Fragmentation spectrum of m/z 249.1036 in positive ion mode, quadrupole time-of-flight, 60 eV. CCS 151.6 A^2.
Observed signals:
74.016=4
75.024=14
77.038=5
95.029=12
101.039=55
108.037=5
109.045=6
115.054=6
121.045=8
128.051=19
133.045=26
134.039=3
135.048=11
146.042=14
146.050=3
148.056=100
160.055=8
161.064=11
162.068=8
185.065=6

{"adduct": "[M+H]+", "formula": "C13H13FN2O2", "name": "2-[(3-fluorophenyl)[(furan-2-yl)methyl]amino]acetamide", "smiles": "NC(=O)CN(Cc1ccco1)c1cccc(F)c1"}
